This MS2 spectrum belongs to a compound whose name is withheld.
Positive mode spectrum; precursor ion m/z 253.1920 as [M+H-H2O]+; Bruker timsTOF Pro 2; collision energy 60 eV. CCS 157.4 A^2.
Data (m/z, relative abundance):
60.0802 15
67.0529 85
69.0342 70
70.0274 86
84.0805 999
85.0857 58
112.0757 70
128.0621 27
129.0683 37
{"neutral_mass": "270.1943", "diagnostic_ions": "84.0805 = tetrahydropyridinium (piperidine type)", "formula": "C14H26N2O3", "groups": "amide, alcohol, piperidine", "smiles": "CC(C)(C)C(=O)NCC(=O)N1CCCCC1CCO"}
